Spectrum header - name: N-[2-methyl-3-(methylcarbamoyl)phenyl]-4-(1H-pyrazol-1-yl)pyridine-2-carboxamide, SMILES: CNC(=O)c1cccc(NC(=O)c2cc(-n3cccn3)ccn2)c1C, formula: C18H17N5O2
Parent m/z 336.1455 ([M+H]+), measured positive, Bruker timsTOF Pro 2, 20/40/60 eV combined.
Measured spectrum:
{"peaks": [[69.045,0.078,"C3H5N2+"],[76.018,0.199,"C5H2N+"],[90.034,0.028,"C6H4N+"],[106.065,0.045,"C7H8N+"],[117.045,0.061,"C7H5N2+"],[132.068,0.056,"C8H8N2+"],[144.056,1.000,"C8H6N3+"],[147.092,0.265,"C9H11N2+"],[172.051,0.062,"C9H6N3O+"],[259.098,0.062,"C16H11N4+"],[261.113,0.080,"C16H13N4+"],[277.108,0.052,"C16H13N4O+"],[287.093,0.062,"C17H11N4O+"],[305.104,0.584,"C17H13N4O2+"],[318.136,0.141,"C18H16N5O+"],[336.146,0.356,"C18H18N5O2+"]]}
